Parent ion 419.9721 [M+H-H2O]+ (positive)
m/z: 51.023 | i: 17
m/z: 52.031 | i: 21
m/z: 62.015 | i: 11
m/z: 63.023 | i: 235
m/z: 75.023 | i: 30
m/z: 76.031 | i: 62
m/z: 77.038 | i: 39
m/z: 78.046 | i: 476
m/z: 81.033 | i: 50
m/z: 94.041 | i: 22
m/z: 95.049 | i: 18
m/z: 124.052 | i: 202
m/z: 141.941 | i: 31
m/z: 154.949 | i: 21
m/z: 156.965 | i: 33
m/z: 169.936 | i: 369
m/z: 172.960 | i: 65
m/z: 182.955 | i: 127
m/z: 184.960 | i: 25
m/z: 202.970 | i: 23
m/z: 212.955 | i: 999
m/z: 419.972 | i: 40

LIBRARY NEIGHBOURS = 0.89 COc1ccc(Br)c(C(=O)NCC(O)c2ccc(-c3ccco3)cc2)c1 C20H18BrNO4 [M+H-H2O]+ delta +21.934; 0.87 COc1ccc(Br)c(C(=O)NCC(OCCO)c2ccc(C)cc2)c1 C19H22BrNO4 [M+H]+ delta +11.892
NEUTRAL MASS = 436.9755
FORMULA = C18H16BrNO3S2
FRAGMENTS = 212.955 C8H6BrO2+, 172.960 C6H6BrO+, 78.046 C6H6+
GROUPS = amide, alcohol, methoxy, benzene ring, thiophene, aryl bromide
SMILES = COc1ccc(Br)c(C(=O)NCC(O)(c2ccsc2)c2cccs2)c1
INSTRUMENT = Orbitrap ID-X, MSn scans merged into one pseudo-MS2
COLLISION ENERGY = NCE 20/30/40/60 merged
